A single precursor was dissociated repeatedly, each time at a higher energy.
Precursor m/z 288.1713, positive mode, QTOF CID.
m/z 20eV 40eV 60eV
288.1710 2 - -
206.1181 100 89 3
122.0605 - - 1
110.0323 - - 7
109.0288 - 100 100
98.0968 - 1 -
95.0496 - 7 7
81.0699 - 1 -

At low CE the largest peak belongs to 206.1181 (C12H16NO2+); by high CE, 109.0288 (C6H5O2+) is largest.
Adduct: [M+H]+
Fragments: 206.1181 C12H16NO2+, 109.0288 C6H5O2+
Formula: C16H21N3O2
Smiles: Cc1cnn(CC2CCCCN2C(=O)c2ccc(C)o2)c1
